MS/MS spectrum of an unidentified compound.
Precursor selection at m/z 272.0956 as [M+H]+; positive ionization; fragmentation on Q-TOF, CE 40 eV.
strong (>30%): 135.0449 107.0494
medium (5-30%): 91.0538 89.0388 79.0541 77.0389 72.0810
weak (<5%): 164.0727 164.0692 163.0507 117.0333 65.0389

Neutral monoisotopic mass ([M+H]+): 272.0956 - 1.0073 = 271.0883 Da
Of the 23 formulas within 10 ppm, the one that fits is C12H17NO4S (+1.8 ppm, RDBE 5).
Interpretation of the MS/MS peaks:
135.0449 C8H7O2+, loss of C4H11NO2S
107.0494 C7H7O+, loss of C5H11NO3S
79.0541 C6H7+, loss of C6H11NO4S
77.0389 C6H5+, loss of C6H13NO4S; phenyl
72.0810 C4H10N+, loss of C8H8O4S
In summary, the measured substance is CCN(CC)S(=O)(=O)c1cc(C(=O)O)ccc1C, of composition C12H17NO4S.
